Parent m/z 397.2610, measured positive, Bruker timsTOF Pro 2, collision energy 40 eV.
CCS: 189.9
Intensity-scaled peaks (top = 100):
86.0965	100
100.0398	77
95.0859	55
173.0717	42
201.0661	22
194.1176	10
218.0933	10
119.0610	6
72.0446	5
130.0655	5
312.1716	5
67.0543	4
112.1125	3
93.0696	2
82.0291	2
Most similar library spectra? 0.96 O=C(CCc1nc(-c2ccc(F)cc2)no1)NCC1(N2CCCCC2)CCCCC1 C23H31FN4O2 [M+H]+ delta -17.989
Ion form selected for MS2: [M+H]+
Formulas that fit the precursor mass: C23H32N4O2 (+3.0 ppm), C15H37ClN8S (-3.3 ppm), C13H36N10S2 (-7.2 ppm), C16H37N4O5P (+9.0 ppm); 43 CHNOPSFCl formulas within 10 ppm
Molecular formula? C23H32N4O2
What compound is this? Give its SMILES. O=C(CCc1nc(-c2ccccc2)no1)NCC1(N2CCCCC2)CCCCC1
